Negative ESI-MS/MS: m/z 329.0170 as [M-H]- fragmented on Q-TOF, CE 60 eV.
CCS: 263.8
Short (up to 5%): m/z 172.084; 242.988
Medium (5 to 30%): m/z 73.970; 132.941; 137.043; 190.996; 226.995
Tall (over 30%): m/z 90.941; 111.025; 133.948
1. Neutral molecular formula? C13H12ClFN2O3S
2. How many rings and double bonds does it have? 8
3. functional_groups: amide, methoxy, benzene ring, aryl fluoride, aryl chloride
4. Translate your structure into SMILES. COc1cccc(F)c1C(C)NC(=O)c1snc(O)c1Cl
